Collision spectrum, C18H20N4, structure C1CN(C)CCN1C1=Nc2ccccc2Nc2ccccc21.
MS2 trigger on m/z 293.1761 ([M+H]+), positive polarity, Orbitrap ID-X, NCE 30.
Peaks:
S (above 30% of base peak)	236.1184
M (5-30%)	293.1764 / 262.1340 / 193.0761 / 84.0807
